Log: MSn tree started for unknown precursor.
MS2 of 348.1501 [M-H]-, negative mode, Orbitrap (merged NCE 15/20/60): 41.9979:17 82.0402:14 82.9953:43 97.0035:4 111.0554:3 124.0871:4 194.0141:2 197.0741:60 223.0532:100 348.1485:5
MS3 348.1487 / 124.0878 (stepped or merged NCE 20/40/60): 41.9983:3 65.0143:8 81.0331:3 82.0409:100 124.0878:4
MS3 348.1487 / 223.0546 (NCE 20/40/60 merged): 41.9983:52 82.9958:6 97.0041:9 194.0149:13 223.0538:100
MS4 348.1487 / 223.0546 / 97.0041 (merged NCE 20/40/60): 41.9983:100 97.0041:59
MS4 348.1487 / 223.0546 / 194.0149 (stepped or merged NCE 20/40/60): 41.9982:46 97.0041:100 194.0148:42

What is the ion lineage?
C16H22N5O2S-, minus C10H12N2O2S gives C6H10N3-
C16H22N5O2S-, minus C6H11N3 gives C10H11N2O2S-, minus C2H5 gives C8H6N2O2S-
Question: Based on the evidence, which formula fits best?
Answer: C16H23N5O2S
Question: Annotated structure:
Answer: CCCn1nccc1NC(=O)NC(CC)C(=O)NCc1cccs1
